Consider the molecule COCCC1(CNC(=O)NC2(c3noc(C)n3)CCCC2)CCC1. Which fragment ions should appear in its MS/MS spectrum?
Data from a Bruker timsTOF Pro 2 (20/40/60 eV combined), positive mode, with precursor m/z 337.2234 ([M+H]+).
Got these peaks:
151.0871,100 = C8H11N2O+|168.1137,93 = C8H14N3O+|109.0763,76 = C6H9N2+|95.0858,29 = C7H11+|84.0810,23 = C5H10N+|67.0546,14 = C5H7+|337.2239,7 = C17H29N4O3+|138.0919,7 = C8H12NO+|144.1387,5 = C8H18NO+|82.0657,5 = C5H8N+|93.0703,4 = C7H9+|92.0496,4 = C6H6N+|112.1124,2 = C7H14N+
